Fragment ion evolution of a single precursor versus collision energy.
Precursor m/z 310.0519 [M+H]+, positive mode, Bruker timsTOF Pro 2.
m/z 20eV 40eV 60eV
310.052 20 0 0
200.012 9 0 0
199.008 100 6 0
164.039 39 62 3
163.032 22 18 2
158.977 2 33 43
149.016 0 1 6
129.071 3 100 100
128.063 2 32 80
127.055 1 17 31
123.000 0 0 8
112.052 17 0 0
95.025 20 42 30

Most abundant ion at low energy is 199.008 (C10H9Cl2+); at high energy it is 129.071 (C10H9+).
1. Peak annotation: 199.008 C10H9Cl2+; 164.039 C10H9Cl+; 163.032 C10H8Cl+; 158.977 C7H5Cl2+; 129.071 C10H9+; 128.063 C10H8+; 127.055 C10H7+; 112.052 C4H6N3O+
2. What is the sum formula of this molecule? C14H13Cl2N3O
3. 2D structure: O=C(NC1CC(c2ccc(Cl)c(Cl)c2)C1)c1cc[nH]n1
